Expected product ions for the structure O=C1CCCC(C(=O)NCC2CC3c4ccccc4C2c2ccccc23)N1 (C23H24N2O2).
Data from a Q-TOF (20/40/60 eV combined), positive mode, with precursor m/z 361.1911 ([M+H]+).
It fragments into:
abundant (30-100%): m/z 178.0788 [C14H10+]	361.1914 [C23H25N2O2+]
less abundant (5-30%): m/z 98.0608 [C5H8NO+]	191.0872 [C15H11+]	219.1180 [C17H15+]	236.1444 [C17H18N+]
low abundance (0-5%): m/z 91.0549 [C7H7+]	183.1139 [C9H15N2O2+]	204.0946 [C16H12+]
CCS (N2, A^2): 192.1
